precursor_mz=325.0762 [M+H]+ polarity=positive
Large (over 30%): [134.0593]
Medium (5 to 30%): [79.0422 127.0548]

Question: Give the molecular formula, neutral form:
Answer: C16H12N4O2S
Question: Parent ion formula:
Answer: C16H13N4O2S+
Question: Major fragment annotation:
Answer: 127.0548 C10H7+
Question: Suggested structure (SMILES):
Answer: O=S(=O)(Nc1nnc2ccccn12)c1cccc2ccccc12
Question: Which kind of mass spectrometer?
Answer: Bruker timsTOF Pro 2
Question: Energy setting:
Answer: 40 eV
Question: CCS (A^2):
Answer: 170.2
